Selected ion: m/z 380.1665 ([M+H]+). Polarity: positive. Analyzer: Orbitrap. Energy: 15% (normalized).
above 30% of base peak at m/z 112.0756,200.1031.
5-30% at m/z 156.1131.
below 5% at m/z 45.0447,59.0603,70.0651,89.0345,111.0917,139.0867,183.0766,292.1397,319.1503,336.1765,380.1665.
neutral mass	379.1591
formula	C14H25N3O9
fragments	336.1765 C13H26N3O7+; 200.1031 C8H14N3O3+; 156.1131 C7H14N3O+; 112.0756 C6H10NO+; 70.0651 C4H8N+
class	Organic oxygen compounds > Organooxygen compounds > Carbohydrates and carbohydrate conjugates
name	Kasuminl
smiles	CC1OC(OC2C(O)C(O)C(O)C(O)C2O)C(N)CC1N=C(N)C(=O)O
reported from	Streptomyces kasugaensis, Streptomyces celluloflavus
